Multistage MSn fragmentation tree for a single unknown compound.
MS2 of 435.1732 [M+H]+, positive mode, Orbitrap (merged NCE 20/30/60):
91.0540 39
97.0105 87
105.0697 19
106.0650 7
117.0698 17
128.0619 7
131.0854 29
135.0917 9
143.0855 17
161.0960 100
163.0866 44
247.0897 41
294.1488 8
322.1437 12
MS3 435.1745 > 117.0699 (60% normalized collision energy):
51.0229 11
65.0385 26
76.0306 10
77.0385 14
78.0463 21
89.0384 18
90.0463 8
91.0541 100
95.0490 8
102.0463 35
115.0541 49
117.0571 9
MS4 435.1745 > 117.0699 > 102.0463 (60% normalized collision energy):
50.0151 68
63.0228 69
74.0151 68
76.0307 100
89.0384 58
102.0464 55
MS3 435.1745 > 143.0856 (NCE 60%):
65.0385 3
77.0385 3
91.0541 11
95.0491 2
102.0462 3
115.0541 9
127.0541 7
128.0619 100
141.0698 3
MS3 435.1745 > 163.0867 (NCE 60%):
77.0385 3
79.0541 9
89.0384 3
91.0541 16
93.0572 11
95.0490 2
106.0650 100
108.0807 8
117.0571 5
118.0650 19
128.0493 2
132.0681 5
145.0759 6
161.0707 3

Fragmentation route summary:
C25H27N2O3S+ -(C16H18N2O3S)-> C9H9+ -(CH3)-> C8H6+
C25H27N2O3S+ -(C14H16N2O3S)-> C11H11+
C25H27N2O3S+ -(C16H16O2S)-> C9H11N2O+
FORMULA	C25H26N2O3S
SMILES	c1cc(NC(=O)C2(c3ccccc3)CCOCC2)ccc1CC(=O)NCc1cccs1
